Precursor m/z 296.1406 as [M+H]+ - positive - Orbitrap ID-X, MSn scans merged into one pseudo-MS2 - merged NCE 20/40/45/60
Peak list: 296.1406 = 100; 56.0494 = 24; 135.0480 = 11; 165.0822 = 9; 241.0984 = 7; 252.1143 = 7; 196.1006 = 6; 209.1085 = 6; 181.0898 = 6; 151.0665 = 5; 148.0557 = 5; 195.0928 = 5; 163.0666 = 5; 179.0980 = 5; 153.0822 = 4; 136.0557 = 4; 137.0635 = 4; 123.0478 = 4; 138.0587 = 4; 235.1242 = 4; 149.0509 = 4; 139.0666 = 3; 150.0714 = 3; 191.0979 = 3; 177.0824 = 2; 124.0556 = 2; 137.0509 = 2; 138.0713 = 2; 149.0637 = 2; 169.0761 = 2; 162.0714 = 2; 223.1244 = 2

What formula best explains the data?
C14H18FN3O3
What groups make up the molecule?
primary amine; aniline nitrogen; carbamate; benzene ring; morpholine; aryl fluoride
Translate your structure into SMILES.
NCC1CN(c2ccc(N3CCOCC3)c(F)c2)C(=O)O1
